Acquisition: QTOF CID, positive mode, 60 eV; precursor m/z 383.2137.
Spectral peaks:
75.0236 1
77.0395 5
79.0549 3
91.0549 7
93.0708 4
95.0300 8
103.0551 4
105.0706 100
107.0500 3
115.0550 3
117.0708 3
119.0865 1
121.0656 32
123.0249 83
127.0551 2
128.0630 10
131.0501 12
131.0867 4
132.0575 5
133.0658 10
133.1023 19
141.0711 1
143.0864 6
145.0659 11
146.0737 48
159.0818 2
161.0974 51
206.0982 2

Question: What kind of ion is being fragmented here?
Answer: [M+H]+
Question: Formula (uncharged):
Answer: C23H27FN2O2
Question: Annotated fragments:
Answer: 132.0575 C9H8O+, 123.0249 C7H4FO+, 95.0300 C6H4F+
Question: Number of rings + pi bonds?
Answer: 11
Question: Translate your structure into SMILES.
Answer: Cc1ccc2c(c1)C(NC1CCN(C(=O)c3ccccc3F)CC1)CCCO2
